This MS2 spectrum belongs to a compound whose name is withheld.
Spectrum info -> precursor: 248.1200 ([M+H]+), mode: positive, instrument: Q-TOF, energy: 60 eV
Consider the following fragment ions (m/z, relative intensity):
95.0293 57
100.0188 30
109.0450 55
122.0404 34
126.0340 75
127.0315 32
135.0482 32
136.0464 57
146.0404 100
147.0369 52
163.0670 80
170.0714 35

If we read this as [M+H]+, the neutral should be 248.1200 - 1.0073 = 247.1127 Da.
Got 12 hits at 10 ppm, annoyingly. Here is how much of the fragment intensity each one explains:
C13H14FN3O +2.6 ppm, 91%
C6H11F2N9 +8.8 ppm, 78%
C8H17N5O2S +9.8 ppm, 56%
The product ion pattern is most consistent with C13H14FN3O (mass error +2.6 ppm, RDBE 8).
Top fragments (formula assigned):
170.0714 C10H8N3+, loss of C3H7FO
147.0369 C8H4FN2+, loss of C5H11NO
109.0450 C7H6F+, loss of C6H9N3O; fluorobenzyl
Structural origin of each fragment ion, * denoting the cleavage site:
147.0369 *c1ncnc2cccc(F)c12
The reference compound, CC1COCCN1c1ncnc2cccc(F)c12, has the formula C13H14FN3O.
